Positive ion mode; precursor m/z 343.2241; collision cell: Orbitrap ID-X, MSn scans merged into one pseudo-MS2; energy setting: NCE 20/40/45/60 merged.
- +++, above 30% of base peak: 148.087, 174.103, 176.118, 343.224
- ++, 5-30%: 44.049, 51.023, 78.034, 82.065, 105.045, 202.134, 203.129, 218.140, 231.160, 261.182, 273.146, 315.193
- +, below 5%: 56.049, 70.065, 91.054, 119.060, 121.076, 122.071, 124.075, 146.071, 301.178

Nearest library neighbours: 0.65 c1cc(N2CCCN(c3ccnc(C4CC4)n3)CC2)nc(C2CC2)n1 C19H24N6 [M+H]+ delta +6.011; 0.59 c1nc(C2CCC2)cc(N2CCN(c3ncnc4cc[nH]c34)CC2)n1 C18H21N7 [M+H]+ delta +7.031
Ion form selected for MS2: [M+H]+
How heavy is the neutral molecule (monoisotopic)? 342.2168
Provide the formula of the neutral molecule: C18H26N6O
Translate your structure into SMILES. CC(C)c1noc(CN2CCN(c3cc(C4CCC4)ncn3)CC2)n1
